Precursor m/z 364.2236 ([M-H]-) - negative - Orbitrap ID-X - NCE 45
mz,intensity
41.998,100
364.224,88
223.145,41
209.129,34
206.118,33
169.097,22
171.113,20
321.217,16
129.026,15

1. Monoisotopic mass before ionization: 365.2315
2. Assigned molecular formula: C19H31N3O4
3. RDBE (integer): 6
4. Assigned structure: C1C(C)CC(C)(C)CC12NC(=O)N(CC(=O)NC(C)(CO)C1CC1)C2=O
